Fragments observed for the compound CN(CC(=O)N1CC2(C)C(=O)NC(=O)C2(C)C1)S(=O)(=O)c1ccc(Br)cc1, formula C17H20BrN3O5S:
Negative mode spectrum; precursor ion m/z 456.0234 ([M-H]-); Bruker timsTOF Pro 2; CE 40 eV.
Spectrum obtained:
78.9192 <9> [Br-]
154.9499 <29> [C6H4Br-]
165.0651 <3> [C8H9N2O2-]
166.0731 <3>
167.0799 <8>
167.0842 <3> [C8H11N2O2-]
218.9122 <100> [C6H4BrO2S-]
236.1030 <12> [C11H14N3O3-]
456.0225 <23> [C17H19BrN3O5S-]
